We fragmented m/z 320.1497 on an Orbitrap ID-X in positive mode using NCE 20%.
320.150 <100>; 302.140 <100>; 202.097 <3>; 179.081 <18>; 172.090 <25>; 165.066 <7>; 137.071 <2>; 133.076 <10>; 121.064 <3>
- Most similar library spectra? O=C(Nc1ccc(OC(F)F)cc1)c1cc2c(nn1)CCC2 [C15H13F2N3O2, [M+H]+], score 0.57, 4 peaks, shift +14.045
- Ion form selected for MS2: [M+H]+
- Determine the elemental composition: C18H17N5O
- How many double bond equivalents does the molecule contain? 13
- Proposed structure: n1cnc(C(=O)Nc2cccc(-c3ccn[nH]3)c2)c2c1CCCC2
